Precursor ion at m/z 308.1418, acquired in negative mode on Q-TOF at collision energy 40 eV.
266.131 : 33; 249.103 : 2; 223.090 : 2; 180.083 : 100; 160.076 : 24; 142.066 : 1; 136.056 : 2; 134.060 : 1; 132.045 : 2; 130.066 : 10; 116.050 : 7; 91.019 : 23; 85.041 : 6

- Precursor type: [M-H]-
- Elemental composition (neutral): C15H20FN3O3
- In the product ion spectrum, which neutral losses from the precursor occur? C2H2O (ketene) to 266.131
- Give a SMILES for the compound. CC(=O)NCCNC(=O)c1ccc(N2CCOCC2)c(F)c1
